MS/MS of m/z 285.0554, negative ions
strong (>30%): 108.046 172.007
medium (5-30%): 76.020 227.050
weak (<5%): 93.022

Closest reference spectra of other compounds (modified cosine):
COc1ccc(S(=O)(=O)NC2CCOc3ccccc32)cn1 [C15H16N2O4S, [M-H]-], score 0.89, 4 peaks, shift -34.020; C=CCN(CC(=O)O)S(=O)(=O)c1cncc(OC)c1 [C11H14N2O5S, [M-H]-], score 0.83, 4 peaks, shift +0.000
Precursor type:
[M-H]-
Candidate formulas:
C7H10F4N6S (+1.0 ppm), C11H14N2O5S (+1.2 ppm), C9H11ClF4N4 (+6.4 ppm); 54 CHNOPSFCl formulas within 10 ppm
Write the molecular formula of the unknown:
C11H14N2O5S
Major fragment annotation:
172.007 C6H6NO3S-; 108.046 C6H6NO-; 76.020 C5H2N-
Which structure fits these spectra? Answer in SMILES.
C=CCN(CC(=O)O)S(=O)(=O)c1ccc(OC)nc1
Identify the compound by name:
2-[N-(prop-2-en-1-yl)-6-methoxypyridine-3-sulfonamido]acetic acid
Instrument:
Bruker timsTOF Pro 2
Energy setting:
20/40/60 eV combined
CCS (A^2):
162.5
